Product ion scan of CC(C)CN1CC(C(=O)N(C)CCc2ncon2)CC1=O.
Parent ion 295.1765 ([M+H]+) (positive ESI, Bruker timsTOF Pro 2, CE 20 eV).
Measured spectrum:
up to 5% at m/z 167.0819.
5 to 30% at m/z 252.1715 / 128.0825.
over 30% at m/z 210.0883 / 295.1775 / 86.0972.
CCS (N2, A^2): 164.6
